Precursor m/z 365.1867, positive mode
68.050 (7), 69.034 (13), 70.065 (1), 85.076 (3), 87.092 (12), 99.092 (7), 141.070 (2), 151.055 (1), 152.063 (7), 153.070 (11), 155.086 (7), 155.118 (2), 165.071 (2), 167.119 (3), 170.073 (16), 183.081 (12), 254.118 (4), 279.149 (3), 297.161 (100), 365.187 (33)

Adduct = [M+H]+
Neutral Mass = 364.1787
Candidate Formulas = C19H25FN2O4 (-1.1 ppm), C22H24N2O3 (+2.0 ppm), C19H28N2O3S (-7.2 ppm), C10H21F5N8O (+9.8 ppm), C14H25FN4O6 (+9.9 ppm); 61 CHNOPSFCl formulas within 10 ppm
Formula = C22H24N2O3
Fragments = 297.161 C18H21N2O2+, 183.081 C13H11O+, 170.073 C12H10O+, 87.092 C4H11N2+, 69.034 C4H5O+
Smiles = O=C(COc1ccc(-c2ccccc2)cc1)N1CCN(C(=O)C2CC2)CC1
Name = 2-{[1,1'-biphenyl]-4-yloxy}-1-(4-cyclopropanecarbonylpiperazin-1-yl)ethan-1-one
Instrument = Bruker timsTOF Pro 2
Collision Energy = stepped 20/40/60 eV
Ccs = 196.5
